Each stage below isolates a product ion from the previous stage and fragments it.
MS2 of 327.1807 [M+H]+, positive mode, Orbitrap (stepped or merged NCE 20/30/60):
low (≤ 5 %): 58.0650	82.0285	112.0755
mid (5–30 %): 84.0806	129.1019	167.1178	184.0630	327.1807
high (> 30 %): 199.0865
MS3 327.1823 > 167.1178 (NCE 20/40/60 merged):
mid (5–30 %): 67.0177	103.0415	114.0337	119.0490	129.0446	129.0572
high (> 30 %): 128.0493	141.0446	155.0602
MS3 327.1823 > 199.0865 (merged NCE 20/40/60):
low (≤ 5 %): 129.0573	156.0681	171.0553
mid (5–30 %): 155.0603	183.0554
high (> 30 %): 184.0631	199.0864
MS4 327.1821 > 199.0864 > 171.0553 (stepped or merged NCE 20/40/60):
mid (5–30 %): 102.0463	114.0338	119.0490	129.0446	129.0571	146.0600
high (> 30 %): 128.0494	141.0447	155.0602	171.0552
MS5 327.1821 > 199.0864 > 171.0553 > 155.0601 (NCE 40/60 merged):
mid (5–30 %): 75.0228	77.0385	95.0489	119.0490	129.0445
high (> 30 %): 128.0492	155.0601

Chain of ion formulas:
C18H23N4O2+ -(C6H12N2O)-> C12H11N2O+ -(C2H4)-> C10H7N2O+ -(O)-> C10H7N2+
MolecularFormula:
C18H22N4O2
What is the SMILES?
CCc1cc(NC(=O)N2CCCC(C(N)=O)C2)c2ccccc2n1
